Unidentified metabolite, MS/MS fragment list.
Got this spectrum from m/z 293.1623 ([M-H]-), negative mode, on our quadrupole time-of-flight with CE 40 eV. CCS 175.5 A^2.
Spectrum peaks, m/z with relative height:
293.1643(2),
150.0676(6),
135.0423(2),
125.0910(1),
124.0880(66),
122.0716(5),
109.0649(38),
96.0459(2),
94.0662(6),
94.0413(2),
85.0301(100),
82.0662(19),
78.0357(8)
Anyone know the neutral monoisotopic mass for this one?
294.1692
The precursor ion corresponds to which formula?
C14H21N4O3-
Which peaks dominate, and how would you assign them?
124.0880 C6H10N3-; 109.0649 C7H9O-; 85.0301 C4H5O2-; 82.0662 C5H8N-; 78.0357 C5H4N-
Give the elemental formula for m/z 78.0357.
C5H4N-
Which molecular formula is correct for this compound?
C14H22N4O3
Molecular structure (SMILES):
CCc1cc(NC(=O)N2CCOC3(CCOC3)C2)n(C)n1
Library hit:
N-(3-ethyl-1-methyl-1H-pyrazol-5-yl)-2,6-dioxa-9-azaspiro[4.5]decane-9-carboxamide
